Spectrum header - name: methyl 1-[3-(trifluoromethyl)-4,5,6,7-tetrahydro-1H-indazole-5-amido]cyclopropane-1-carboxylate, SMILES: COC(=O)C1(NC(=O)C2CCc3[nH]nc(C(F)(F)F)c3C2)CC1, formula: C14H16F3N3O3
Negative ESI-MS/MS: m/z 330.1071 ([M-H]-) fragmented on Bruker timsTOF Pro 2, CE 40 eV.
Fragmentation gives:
Strong: 149.0524 [C8H6FN2-] 165.0476. Medium: 101.0404 121.0464 148.0452 161.0334 [C6H4F3N2-] 168.0515 169.0590 187.0491 [C8H6F3N2-] 210.0667 [C12H8N3O-] 214.0599 [C9H7F3N3-] 275.0713 [C13H10FN3O3-].
